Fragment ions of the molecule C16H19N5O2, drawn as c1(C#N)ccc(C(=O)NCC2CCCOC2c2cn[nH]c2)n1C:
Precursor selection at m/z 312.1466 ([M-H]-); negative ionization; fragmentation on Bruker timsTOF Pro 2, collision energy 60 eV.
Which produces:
Product m/z | Intensity
:--- | :---
78.0346 | 2.7
89.0149 | 34.9
90.0223 | 17.9
105.0460 | 17.9
106.0536 | 100.0
133.0756 | 6.1
151.0880 | 13.2
